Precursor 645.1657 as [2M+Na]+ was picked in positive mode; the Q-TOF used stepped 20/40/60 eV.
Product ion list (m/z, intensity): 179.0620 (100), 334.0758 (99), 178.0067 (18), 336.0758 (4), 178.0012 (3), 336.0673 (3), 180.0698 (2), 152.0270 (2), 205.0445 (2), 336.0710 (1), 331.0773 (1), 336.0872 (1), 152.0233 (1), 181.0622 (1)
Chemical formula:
C12H17N5OS2
Ion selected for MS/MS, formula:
C24H34N10NaO2S4+
What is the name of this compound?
3-(5-ethyl-1,3,4-thiadiazol-2-yl)-1-[2-(5-methyl-1,3-thiazol-2-yl)propyl]urea
Putative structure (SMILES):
c1(C(C)CNC(=O)Nc2nnc(CC)s2)ncc(C)s1
